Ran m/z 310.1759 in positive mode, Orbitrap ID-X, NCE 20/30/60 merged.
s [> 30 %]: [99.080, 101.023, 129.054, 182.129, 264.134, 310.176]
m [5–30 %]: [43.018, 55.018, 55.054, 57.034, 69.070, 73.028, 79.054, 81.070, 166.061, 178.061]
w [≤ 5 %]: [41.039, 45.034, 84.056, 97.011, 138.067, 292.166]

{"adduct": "[M+H]+", "candidate_formulas": "C13H25F2N3OS (-0.1 ppm), C15H23N3O4 (-0.8 ppm), C15H29ClFNS (-2.3 ppm); 9 CHNOPSFCl formulas within 5 ppm", "formula": "C15H23N3O4", "fragments": "264.134 C13H18N3O3+; 129.054 C6H9O3+; 101.023 C4H5O3+", "smiles": "O=C(CCC(=O)Nc1cnn(CC2CCOCC2)c1)OCC"}
